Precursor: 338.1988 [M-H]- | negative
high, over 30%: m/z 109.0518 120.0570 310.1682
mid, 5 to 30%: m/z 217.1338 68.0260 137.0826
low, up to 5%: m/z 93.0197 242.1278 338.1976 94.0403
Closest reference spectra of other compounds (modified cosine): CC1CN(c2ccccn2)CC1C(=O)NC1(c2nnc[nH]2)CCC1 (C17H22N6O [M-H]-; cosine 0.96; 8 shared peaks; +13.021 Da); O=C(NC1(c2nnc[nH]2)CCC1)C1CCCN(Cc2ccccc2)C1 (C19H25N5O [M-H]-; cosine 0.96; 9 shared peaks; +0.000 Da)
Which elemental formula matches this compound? C19H25N5O
Write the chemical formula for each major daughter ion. 310.1682 C17H20N5O-, 217.1338 C13H17N2O-, 137.0826 C6H9N4-, 120.0570 C6H6N3-, 109.0518 C4H5N4-, 93.0197 C3HN4-, 68.0260 C2H2N3-
Assigned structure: CC1CN(Cc2ccccc2)CC1C(=O)NC1(c2nnc[nH]2)CCC1
Which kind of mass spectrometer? Bruker timsTOF Pro 2
CE: 40 eV
CCS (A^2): 188.2
